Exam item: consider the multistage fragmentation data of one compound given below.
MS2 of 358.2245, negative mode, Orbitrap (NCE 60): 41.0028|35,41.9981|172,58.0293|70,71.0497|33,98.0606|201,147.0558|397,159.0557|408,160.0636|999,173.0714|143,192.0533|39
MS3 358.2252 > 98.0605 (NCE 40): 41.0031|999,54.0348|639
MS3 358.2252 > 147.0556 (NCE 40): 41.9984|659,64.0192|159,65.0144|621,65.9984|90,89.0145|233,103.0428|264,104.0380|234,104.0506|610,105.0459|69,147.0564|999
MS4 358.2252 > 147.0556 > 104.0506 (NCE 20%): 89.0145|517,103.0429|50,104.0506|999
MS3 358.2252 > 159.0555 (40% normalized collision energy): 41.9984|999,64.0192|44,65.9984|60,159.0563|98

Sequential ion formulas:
C19H28N5O2- -(C14H20N4O)-> C5H8NO-
C19H28N5O2- -(C11H21N3O)-> C8H7N2O- -(CHNO)-> C7H6N-
C19H28N5O2- -(C10H21N3O)-> C9H7N2O-
Selected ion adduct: [M-H]-
Deduce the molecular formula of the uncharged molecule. C19H29N5O2
Structure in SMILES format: Cc1[nH]c(=O)c(C#N)c(C)c1CCC(=O)NCC(C)N1CCN(C)CC1
